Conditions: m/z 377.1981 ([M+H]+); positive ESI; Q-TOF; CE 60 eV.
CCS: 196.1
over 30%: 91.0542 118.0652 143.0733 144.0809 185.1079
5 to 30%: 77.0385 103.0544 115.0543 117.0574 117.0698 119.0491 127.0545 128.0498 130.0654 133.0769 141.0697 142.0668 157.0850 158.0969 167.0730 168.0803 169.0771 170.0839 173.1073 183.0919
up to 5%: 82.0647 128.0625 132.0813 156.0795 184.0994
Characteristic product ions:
91.0542 = benzyl/tropylium, 77.0385 = phenyl
Elemental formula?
C22H24N4O2
Functional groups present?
urea, benzene ring, pyrazole
Annotation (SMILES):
Cc1nn(-c2ccccc2)c(C)c1CN(C)C(=O)NC1COc2ccccc21
